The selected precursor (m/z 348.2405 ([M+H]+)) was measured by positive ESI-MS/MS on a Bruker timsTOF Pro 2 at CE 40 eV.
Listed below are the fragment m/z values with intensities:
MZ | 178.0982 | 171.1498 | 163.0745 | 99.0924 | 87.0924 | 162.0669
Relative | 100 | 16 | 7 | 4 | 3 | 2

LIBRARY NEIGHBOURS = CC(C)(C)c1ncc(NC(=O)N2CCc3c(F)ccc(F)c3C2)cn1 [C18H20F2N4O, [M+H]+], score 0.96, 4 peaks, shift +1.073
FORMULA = C18H29N5O2
SMILES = CC(C)(C)c1ncc(NC(=O)N2CCN(C3CCOCC3)CC2)cn1
